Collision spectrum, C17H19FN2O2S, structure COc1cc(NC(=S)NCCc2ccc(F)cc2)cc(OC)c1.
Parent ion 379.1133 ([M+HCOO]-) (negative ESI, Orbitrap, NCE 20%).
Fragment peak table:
mz,intensity,formula
57.9751,4,CNS-
152.0708,22,
177.0661,3,
211.0537,6,C9H11N2O2S-
311.1250,11,
333.1067,100,C17H18FN2O2S-
